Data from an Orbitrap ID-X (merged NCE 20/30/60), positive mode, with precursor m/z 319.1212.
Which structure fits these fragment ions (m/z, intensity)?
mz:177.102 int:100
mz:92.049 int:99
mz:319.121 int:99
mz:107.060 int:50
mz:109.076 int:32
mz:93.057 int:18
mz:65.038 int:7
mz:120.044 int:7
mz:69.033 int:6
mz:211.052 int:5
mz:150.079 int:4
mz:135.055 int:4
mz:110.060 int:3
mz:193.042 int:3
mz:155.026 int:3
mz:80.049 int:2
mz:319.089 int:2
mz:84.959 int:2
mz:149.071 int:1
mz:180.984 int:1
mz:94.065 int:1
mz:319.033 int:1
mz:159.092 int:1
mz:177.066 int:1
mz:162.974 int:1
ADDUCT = [M+H]+
PRECURSOR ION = C17H20ClN2O2+
FORMULA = C17H19ClN2O2
RDBE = 9
SMILES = Cc1cc(Cl)ccc1OCCCC(=O)NCc1cccnc1
